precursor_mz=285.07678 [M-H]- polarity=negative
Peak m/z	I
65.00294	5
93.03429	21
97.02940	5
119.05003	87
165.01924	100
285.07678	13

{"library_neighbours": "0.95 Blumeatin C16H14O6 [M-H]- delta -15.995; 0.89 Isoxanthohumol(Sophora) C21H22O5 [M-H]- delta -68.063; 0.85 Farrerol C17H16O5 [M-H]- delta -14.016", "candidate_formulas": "C16H14O5 (-0.2 ppm), C7H16FN4O5P (-0.6 ppm), C10H20Cl2N2O3 (-3.6 ppm); 22 CHNOPSFCl formulas within 5 ppm", "formula": "C16H14O5", "precursor_ion": "C16H13O5-", "fragments": "165.01924 C8H5O4-; 119.05003 C8H7O-; 93.03429 C6H5O-", "groups": "ketone, phenol, methoxy, benzene ring", "smiles": "COc1cc(O)c2c(c1)OC(c1ccc(O)cc1)CC2=O", "name": "Sakuranetin", "reported_from": "Piper crassinervium, Populus tremuloides, Artemisia campestris, among others", "instrument": "Orbitrap ID-X", "collision_energy": "NCE 30%"}
